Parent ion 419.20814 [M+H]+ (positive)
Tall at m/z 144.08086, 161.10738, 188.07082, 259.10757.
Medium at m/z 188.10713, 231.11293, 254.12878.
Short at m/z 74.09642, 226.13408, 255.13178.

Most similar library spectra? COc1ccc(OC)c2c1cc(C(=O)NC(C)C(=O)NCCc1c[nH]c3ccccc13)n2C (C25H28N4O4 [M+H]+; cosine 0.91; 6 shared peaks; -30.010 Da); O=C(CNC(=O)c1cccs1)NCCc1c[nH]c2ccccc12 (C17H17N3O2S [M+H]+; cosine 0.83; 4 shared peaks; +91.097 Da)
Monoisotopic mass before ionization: 418.2005
Determine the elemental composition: C24H26N4O3
Translate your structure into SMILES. COc1ccc2c(c1)cc(C(=O)NC(C)C(=O)NCCc1c[nH]c3ccccc13)n2C
Instrument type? Orbitrap ID-X
Collision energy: NCE 20%
